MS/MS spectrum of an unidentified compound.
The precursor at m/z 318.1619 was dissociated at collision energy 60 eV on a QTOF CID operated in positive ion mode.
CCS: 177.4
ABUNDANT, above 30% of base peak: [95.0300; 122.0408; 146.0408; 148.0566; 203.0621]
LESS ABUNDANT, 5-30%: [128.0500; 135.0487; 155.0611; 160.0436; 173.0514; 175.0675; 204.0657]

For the [M+H]+ case the neutral comes to 318.1619 - 1.0073 = 317.1546 Da.
How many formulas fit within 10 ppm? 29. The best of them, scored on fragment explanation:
C8H22F2N7O2P +1.8 ppm, 70%
C17H20FN3O2 +2.1 ppm, 97%
C10H17F2N9O +7.0 ppm, 72%
C12H23N5O3S +7.8 ppm, 80%
Peak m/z 95.0300 is consistent with C6H4F+, a subformula of C17H20FN3O2 but not of C12H23N5O3S.
Preferred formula C17H20FN3O2 -- +2.1 ppm, RDBE 9, strongest fragment support.
Assign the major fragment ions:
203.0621 C11H8FN2O+, loss of C6H13NO
173.0514 C10H6FN2+, loss of C7H15NO2
160.0436 C9H5FN2+, loss of C8H16NO2
146.0408 C9H5FN+, loss of C8H16N2O2
95.0300 C6H4F+, loss of C11H17N3O2
Fragments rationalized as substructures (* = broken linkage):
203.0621 *C(=O)c1nn(-c2ccc(F)cc2)cc1C
173.0514 *c1nn(-c2ccc(F)cc2)cc1C
160.0436 *c1cn(-c2ccc(F)cc2)nc1*
95.0300 *c1ccc(F)cc1
What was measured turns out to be Cc1cn(-c2ccc(F)cc2)nc1C(=O)NC1(C)CCOCC1, i.e. C17H20FN3O2.
